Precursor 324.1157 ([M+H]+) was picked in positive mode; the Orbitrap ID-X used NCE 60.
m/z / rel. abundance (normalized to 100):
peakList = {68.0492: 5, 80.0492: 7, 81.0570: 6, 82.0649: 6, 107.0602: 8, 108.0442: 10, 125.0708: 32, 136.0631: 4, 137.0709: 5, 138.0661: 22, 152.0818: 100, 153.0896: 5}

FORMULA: C15H15F2N3O3
SMILES: Cn1[nH]c(=O)c2c1CN(C(=O)COc1cc(F)cc(F)c1)CC2
